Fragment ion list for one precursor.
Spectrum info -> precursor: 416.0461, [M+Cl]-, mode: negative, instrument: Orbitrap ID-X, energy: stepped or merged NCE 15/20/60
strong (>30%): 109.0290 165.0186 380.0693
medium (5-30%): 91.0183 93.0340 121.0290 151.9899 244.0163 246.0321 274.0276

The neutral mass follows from [M+Cl]- as 416.0461 - 34.9694 = 381.0767 Da.
Taking C21H16ClNO4 from the 76 candidates at 5 ppm (-0.2 ppm error, RDBE 14).
Explaining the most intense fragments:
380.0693 C21H15ClNO4-, loss of hydrogen chloride (ClH)
121.0290 C7H5O2-, loss of C14H11Cl2NO2
109.0290 C6H5O2-, loss of C15H11Cl2NO2
93.0340 C6H5O-, loss of C15H11Cl2NO3
91.0183 C6H3O-, loss of C15H13Cl2NO3
Assigned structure O=C(Nc1ccc(Cl)cc1C(O)c1ccccc1)c1ccc2c(c1)OCO2; molecular formula C21H16ClNO4.
